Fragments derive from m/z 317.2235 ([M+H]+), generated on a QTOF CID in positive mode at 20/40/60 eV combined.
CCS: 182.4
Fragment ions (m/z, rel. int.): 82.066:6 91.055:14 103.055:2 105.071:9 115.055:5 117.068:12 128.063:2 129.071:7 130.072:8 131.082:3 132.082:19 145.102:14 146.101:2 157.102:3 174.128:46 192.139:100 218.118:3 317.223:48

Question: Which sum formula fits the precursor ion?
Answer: C19H29N2O2+
Question: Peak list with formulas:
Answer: 192.139 C12H18NO+, 174.128 C12H16N+, 132.082 C9H10N+
Question: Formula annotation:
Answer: C19H28N2O2
Question: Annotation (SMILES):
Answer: O=C(NC1CCCCC1)N1CCC(CO)(c2ccccc2)CC1
